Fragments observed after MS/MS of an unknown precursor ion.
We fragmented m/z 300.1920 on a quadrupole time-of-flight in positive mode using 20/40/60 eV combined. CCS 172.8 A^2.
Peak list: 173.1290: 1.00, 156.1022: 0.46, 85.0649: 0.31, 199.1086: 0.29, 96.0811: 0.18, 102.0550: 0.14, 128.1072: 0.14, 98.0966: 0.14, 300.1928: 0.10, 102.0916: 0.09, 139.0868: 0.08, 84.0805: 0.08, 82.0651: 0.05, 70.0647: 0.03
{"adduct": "[M+H]+", "neutral_mass": "299.1845", "precursor_ion": "C14H26N3O4+", "formula": "C14H25N3O4", "smiles": "N(C(=O)NC1CCN(C(=O)COC)CC1)C1CC(OC)C1"}
